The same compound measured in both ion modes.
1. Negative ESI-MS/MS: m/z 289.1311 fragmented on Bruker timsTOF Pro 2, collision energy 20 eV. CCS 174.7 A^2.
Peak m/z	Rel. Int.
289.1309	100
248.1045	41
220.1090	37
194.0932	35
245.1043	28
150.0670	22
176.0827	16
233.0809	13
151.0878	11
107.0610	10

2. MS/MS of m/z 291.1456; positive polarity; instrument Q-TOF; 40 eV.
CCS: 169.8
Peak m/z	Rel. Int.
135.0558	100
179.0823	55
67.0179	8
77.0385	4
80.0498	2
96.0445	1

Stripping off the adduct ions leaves 290.1384 from 289.1311 as [M-H]-; 290.1383 from 291.1456 as [M+H]+.
Best-fit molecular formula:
C14H18N4O3
Assigned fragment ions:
from the [M+H]+ precursor, 179.0823 C9H11N2O2+; 135.0558 C7H7N2O+; 67.0179 C4H3O+
Can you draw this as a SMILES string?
CC1OC(C)Cc2c(C(=O)NCc3cc(C)no3)n[nH]c21
